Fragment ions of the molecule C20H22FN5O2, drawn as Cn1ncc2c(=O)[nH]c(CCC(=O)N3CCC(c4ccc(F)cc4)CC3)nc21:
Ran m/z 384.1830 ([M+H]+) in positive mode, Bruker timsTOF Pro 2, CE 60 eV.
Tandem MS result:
peak	mz	RA [%]
1	124.0512	54
2	136.0513	10
3	159.0673	27
4	177.0780	100
5	180.1194	7
6	205.0729	16
Ion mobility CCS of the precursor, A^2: 198.4
